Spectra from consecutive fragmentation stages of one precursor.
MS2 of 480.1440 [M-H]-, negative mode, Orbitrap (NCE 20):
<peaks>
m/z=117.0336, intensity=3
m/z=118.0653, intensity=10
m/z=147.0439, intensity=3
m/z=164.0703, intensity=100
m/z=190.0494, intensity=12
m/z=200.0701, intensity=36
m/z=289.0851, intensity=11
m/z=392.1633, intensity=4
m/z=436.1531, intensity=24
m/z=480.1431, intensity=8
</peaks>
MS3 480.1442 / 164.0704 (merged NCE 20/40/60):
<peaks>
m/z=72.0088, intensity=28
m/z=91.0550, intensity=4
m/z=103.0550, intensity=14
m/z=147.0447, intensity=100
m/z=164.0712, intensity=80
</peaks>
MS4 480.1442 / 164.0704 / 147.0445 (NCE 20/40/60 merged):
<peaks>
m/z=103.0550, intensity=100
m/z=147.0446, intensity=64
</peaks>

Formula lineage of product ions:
C29H22NO6-, minus C20H12O4 gives C9H10NO2-, minus H3N gives C9H7O2-
Formula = C29H23NO6
Smiles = Cc1c(CC(=O)NC(Cc2ccccc2)C(=O)O)c(=O)oc2cc3occ(-c4ccccc4)c3cc12
Name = EiM07-29223
